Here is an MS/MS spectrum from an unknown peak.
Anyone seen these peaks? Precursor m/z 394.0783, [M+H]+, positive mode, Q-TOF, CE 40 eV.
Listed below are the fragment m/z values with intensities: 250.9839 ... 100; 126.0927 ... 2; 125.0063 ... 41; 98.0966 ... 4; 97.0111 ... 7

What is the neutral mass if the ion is [M+H]+? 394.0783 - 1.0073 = 393.0710 Da.
Formula: C18H19NO5S2, +1.4 ppm, RDBE 10 (one of 179 candidates at 10 ppm).
Reading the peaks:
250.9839 C11H7O3S2+, loss of C7H13NO2
125.0063 C6H5OS+, loss of C12H15NO4S
98.0966 C6H12N+, loss of C12H8O5S2
97.0111 C5H5S+, loss of C13H15NO5S
The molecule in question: rac-(2R,3R)-1-[5-(benzenesulfonyl)thiophene-2-carbonyl]-2-methylpiperidine-3-carboxylic acid (C18H19NO5S2), SMILES CC1C(C(=O)O)CCCN1C(=O)c1ccc(S(=O)(=O)c2ccccc2)s1.
